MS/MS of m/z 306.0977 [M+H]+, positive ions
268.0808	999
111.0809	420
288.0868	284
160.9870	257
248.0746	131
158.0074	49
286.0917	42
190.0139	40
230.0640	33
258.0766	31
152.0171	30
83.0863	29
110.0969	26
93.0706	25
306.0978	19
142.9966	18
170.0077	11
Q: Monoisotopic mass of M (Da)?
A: 305.0897
Q: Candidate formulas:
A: C13H17F2NO3S (+2.3 ppm), C11H14F3N5S (-5.8 ppm), C13H12FN5O3 (-6.5 ppm); 46 CHNOPSFCl formulas within 10 ppm
Q: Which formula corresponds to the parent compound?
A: C13H17F2NO3S
Q: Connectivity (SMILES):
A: O=C(NCCC1(O)CCCOC1)c1ccsc1C(F)F
Q: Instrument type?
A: Bruker timsTOF Pro 2
Q: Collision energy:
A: 20 eV
Q: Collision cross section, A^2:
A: 165.0
